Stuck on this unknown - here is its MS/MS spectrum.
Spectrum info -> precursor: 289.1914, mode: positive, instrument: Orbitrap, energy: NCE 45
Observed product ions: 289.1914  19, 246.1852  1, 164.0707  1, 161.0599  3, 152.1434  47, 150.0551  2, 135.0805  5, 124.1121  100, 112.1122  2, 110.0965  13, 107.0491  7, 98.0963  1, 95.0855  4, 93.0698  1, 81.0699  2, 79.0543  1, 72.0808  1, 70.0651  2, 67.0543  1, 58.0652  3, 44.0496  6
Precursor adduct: [M+H]+. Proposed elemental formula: C17H24N2O2. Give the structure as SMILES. NC(=O)c1ccc(OCCCN2CC3CCCC3C2)cc1.
